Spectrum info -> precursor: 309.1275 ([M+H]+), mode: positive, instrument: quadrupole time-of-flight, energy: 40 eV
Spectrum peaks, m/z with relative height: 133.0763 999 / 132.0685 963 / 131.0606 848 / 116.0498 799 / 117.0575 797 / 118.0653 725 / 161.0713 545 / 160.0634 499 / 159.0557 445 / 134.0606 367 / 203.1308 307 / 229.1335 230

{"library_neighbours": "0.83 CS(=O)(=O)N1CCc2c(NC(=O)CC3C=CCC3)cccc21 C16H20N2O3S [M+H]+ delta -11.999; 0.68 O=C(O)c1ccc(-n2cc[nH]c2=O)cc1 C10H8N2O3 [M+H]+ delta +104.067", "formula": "C15H20N2O3S", "groups": "amide, aniline nitrogen, sulfonamide, benzene ring", "smiles": "CC(C(=O)Nc1cccc2c1CCN2S(C)(=O)=O)C1CC1"}
